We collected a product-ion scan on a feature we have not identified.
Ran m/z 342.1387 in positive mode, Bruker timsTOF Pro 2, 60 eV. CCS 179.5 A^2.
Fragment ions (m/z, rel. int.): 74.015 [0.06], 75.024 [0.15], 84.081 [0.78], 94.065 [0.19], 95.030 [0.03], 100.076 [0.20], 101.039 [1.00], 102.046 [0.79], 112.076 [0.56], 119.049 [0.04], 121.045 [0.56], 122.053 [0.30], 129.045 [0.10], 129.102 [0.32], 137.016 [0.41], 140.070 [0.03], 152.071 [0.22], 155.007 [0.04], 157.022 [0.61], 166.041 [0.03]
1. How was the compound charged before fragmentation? [M+H]+
2. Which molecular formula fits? C16H21ClFN3O2
3. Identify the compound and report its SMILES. CC(NCC(=O)N1CCCC(C(N)=O)C1)c1ccc(F)c(Cl)c1
